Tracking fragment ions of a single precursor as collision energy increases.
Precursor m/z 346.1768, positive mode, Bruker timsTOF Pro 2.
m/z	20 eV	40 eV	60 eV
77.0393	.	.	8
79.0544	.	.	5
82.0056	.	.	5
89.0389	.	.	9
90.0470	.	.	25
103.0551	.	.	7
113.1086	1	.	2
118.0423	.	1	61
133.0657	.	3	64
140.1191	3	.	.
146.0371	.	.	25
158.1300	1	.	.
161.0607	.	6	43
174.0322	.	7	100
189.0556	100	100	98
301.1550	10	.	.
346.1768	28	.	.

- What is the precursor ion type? [M+H]+
- For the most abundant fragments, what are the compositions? 301.1550 C17H21N2O3+; 189.0556 C11H9O3+; 161.0607 C10H9O2+; 133.0657 C9H9O+
- Molecular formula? C18H23N3O4
- Assigned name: 2-[4-(5-methoxy-2-methyl-1-benzofuran-3-carbonyl)piperazin-1-yl]propanamide
- Molecular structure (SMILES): COc1ccc2oc(C)c(C(=O)N3CCN(C(C)C(N)=O)CC3)c2c1
